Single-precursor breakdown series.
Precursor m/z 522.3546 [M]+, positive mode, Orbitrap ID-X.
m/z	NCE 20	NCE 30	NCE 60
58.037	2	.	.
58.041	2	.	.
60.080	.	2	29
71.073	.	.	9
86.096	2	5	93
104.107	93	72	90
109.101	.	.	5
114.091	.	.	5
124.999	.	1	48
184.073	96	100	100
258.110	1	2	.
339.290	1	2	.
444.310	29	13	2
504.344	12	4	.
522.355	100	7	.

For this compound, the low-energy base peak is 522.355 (C26H53NO7P+) and the high-energy base peak is 184.073 (C5H15NO4P+).
MS2 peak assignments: 504.344 C26H51NO6P+, 184.073 C5H15NO4P+, 124.999 C2H6O4P+, 104.107 C5H14NO+, 86.096 C5H12N+, 60.080 C3H10N+
Anyone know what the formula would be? C26H53NO7P+
What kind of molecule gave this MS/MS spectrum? Lipids and lipid-like molecules > Glycerophospholipids
Name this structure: 1-Oleoylglycerophosphocholine
Connectivity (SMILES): CCCCCCCCC=CCCCCCCCC(=O)OCC(O)COP(=O)(O)OCC[N+](C)(C)C
